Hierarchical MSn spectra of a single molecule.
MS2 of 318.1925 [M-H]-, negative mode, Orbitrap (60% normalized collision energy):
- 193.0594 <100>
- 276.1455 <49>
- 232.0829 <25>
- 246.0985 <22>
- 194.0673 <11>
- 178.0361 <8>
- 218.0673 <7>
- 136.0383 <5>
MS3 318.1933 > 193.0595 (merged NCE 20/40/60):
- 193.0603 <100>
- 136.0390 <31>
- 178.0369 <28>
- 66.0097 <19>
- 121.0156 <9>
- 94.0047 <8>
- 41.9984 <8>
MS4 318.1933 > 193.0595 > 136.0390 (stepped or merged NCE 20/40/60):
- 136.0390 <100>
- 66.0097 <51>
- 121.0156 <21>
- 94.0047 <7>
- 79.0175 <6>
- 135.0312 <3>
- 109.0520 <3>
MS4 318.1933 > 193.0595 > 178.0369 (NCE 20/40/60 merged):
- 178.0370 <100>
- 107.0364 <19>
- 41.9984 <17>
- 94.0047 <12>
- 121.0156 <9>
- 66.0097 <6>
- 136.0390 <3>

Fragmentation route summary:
C16H24N5O2- -(C9H17)-> C7H7N5O2- -(C2H3NO)-> C5H4N4O-
C16H24N5O2- -(C9H17)-> C7H7N5O2- -(CH3)-> C6H4N5O2-
Question: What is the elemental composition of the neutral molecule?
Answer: C16H25N5O2
Question: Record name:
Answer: 8-(cyclohexylamino)-7-isopropyl-1,3-dimethyl-3,7-dihydro-1H-purine-2,6-dione
Question: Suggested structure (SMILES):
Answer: CC(C)n1c(NC2CCCCC2)nc2c1c(=O)n(C)c(=O)n2C
